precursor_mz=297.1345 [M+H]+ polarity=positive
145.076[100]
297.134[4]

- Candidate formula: C16H16N4O2
- Major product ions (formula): 145.076 C9H9N2+
- Structural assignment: CC(NC(=O)c1cc(C2CC2)on1)c1nc2ccccc2[nH]1
- MS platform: Orbitrap ID-X
- Energy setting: NCE 30%
